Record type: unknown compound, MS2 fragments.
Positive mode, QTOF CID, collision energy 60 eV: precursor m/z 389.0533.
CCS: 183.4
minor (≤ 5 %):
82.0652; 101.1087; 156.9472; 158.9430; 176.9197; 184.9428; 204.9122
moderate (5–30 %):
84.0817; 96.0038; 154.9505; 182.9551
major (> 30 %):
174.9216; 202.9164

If [M+H]+ is correct, the neutral compound is 389.0533 - 1.0073 = 388.0460 Da.
The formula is C15H21BrN2O3S (+1.0 ppm, RDBE 6).
Proposed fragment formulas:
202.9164 C6H4BrOS+, loss of C9H18N2O2
174.9216 C5H4BrS+, loss of C10H18N2O3
154.9505 C6H4Br+, loss of C9H18N2O3S
101.1087 C5H13N2+, loss of C10H9BrO3S
96.0038 C5H4S+, loss of C10H18BrN2O3
84.0817 C5H10N+, loss of C10H12BrNO3S
It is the C15H21BrN2O3S compound drawn as CC(CS(=O)(=O)c1ccc(Br)cc1)C(=O)N1CCC(CN)C1.
